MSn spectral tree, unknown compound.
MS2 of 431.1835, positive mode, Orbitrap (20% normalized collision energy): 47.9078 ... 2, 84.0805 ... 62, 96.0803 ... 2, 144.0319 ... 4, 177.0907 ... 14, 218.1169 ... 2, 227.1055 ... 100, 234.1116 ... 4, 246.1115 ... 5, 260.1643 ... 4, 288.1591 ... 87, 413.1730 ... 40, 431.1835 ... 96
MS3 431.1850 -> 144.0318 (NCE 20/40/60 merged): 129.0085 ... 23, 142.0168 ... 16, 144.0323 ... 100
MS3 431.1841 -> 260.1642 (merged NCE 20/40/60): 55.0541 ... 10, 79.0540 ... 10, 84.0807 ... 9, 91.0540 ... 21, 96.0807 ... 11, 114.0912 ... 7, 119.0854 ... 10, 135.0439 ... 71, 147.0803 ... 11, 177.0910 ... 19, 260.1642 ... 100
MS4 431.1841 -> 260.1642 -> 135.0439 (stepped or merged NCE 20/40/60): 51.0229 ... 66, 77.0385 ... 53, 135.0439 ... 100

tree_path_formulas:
C22H28ClN4O3+ -(C17H21NO3)-> C5H7ClN3+
C22H28ClN4O3+ -(C6H6ClN3O)-> C16H22NO2+ -(C8H15N)-> C8H7O2+
ADDUCT: [M+H]+
FORMULA: C22H27ClN4O3
SMILES: N(C)(c1ncc(Cl)cn1)C1CCN(C(=O)COc2cccc3c2OC(C)(C)C3)CC1
